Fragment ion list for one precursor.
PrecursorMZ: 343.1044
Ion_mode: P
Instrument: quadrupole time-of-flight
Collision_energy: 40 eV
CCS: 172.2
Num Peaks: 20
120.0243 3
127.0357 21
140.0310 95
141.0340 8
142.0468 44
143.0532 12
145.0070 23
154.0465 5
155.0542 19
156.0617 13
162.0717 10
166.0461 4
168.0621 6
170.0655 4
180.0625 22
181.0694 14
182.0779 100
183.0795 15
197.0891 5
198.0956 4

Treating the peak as [M+H]+ leaves a neutral of 343.1044 - 1.0073 = 342.0971 Da.
Taking C14H16F2N4O2S from the 90 candidates at 10 ppm (+2.7 ppm error, RDBE 8).
Explained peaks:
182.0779 C10H10F2N+, loss of C4H7N3O2S
180.0625 C10H8F2N+, loss of C4H9N3O2S
168.0621 C9H8F2N+, loss of C5H9N3O2S
162.0717 C10H9FN+, loss of C4H8FN3O2S
156.0617 C8H8F2N+, loss of C6H9N3O2S
145.0070 C4H5N2O2S+, loss of C10H12F2N2
142.0468 C7H6F2N+, loss of C7H11N3O2S
140.0310 C7H4F2N+, loss of C7H13N3O2S
127.0357 C7H5F2+, loss of C7H12N4O2S
In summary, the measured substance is Cn1cc(S(=O)(=O)NC2CCN(c3ccc(F)cc3F)C2)cn1, of composition C14H16F2N4O2S.
